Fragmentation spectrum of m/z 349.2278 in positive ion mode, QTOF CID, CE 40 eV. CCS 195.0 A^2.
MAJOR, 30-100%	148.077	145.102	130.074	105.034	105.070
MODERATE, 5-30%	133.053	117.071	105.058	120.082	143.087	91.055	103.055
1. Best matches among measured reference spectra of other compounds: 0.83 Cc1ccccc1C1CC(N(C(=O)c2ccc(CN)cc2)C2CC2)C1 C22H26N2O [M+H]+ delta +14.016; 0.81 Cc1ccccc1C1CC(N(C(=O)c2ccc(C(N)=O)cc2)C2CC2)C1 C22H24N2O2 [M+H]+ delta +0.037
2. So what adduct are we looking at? [M+H]+
3. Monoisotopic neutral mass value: 348.2202
4. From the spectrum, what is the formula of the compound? C23H28N2O
5. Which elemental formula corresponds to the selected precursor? C23H29N2O+
6. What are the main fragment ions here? 148.077 C9H10NO+, 145.102 C11H13+, 133.053 C8H7NO+, 105.070 C8H9+, 105.034 C7H5O+
7. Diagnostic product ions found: 105.034 = benzoyl; 91.055 = benzyl/tropylium
8. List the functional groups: amide, primary amine, benzene ring
9. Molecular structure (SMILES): Cc1ccccc1C1CC(N(C(=O)c2ccc(C(C)N)cc2)C2CC2)C1
